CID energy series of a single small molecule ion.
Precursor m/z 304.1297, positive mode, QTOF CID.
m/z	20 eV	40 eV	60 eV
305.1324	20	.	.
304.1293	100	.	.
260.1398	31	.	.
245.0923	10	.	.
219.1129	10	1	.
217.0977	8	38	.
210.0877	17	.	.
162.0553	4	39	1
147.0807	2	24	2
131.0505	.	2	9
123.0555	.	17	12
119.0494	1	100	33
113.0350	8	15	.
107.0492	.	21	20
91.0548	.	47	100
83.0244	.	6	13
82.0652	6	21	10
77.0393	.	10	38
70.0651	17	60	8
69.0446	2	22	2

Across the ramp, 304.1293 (C15H18N3O4+) is the base peak at the low end and 91.0548 (C7H7+) at the high end.
Question: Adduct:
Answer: [M+H]+
Question: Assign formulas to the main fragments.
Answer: 260.1398 C14H18N3O2+; 210.0877 C9H12N3O3+; 162.0553 C9H8NO2+; 147.0807 C10H11O+; 119.0494 C8H7O+; 113.0350 C4H5N2O2+; 107.0492 C7H7O+; 91.0548 C7H7+
Question: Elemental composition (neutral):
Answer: C15H17N3O4
Question: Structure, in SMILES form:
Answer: Cc1nn(CC(=O)N2CCC(Oc3ccccc3)C2)c(=O)o1
